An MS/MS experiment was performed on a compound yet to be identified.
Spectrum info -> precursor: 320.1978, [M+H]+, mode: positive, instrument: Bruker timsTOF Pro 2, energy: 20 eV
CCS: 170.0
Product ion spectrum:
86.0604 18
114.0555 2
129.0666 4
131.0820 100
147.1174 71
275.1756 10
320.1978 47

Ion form [M+H]+; neutral M computed as 320.1978 - 1.0073 = 319.1905.
A 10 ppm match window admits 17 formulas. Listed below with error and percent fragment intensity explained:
C14H26FN3O4 -0.7 ppm, 60%
C17H25N3O3 +2.9 ppm, 100%
C11H26N7O2P +6.2 ppm, 100%
C14H29N3O3S -7.6 ppm, 60%
C10H22FN9O2 +7.8 ppm, 100%
Parsimony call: C17H25N3O3 (+2.9 ppm, RDBE 7) beats C11H26N7O2P, which covers the fragments equally but needs more heteroatom kinds.
Fragment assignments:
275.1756 C16H23N2O2+, loss of formamide (or NH3 + CO) (CH3NO)
147.1174 C11H15+, loss of C6H11N3O3
131.0820 C5H11N2O2+, loss of C12H15NO
129.0666 C5H9N2O2+, loss of C12H17NO
86.0604 C4H8NO+, loss of C13H18N2O2
The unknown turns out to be N4-[2-(2,4,6-trimethylphenyl)ethyl]morpholine-2,4-dicarboxamide; its formula is C17H25N3O3 and its SMILES is Cc1cc(C)cc(C)c1CCNC(=O)N1CCOC(C(N)=O)C1.
